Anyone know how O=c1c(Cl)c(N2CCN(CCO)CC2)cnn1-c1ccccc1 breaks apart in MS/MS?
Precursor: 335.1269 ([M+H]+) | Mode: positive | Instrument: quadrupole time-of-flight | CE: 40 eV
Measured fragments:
77.040[15],88.075[14],97.041[12],127.088[13],128.049[14],153.012[13],157.076[13],206.025[14],207.033[28],211.105[13],220.039[23],221.048[13],226.100[14],234.044[12],234.051[14],235.048[14],243.090[16],248.058[100],316.110[13],335.128[56].
CCS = 177.9
